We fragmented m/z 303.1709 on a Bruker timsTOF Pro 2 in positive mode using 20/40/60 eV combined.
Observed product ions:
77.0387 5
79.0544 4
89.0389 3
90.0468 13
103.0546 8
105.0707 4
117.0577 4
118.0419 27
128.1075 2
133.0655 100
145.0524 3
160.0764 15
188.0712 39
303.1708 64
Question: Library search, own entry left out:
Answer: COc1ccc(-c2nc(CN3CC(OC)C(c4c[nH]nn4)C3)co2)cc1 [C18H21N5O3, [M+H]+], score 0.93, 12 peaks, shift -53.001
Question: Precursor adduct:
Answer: [M+H]+
Question: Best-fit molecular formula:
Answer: C17H22N2O3
Question: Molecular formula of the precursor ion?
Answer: C17H23N2O3+
Question: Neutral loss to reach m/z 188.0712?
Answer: C6H13NO
Question: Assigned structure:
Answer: COc1ccc(-c2nc(CN3CCC(CO)CC3)co2)cc1
